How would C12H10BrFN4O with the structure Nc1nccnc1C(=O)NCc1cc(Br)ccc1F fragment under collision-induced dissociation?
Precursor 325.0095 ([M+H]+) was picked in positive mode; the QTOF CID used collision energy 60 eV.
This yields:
67.0292,195
69.0444,21
89.0390,22 = C7H5+
94.0402,483 = C4H4N3+
96.0557,47 = C4H6N3+
107.0296,538 = C7H4F+
108.0373,1000 = C7H5F+
186.9558,487 = C7H5BrF+
200.0625,46 = C11H7FN3+
CCS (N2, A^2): 171.2
